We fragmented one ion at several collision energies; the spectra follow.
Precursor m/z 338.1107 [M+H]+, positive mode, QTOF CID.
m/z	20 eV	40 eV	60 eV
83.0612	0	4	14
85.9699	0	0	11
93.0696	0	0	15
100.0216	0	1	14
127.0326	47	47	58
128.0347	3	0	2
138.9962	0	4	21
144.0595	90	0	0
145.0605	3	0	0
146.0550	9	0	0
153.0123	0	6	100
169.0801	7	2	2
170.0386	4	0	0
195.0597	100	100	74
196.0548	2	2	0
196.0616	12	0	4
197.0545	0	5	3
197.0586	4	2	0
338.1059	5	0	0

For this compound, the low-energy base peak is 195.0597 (C9H11N2OS+) and the high-energy base peak is 153.0123 (C6H5N2OS+).
Top-ranked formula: C14H19N5OS2. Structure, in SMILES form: CNc1nc(CNC(=O)Nc2nc3c(s2)CC(C)CC3)cs1.
